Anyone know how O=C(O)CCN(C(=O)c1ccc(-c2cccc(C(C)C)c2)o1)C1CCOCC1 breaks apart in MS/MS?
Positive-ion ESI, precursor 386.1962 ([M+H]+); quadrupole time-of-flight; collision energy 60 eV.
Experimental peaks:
157.102, 100 C12H13+; 213.091, 24 C14H13O2+; 142.078, 8 C11H10+; 141.070, 5 C11H9+
Collision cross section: 196.2
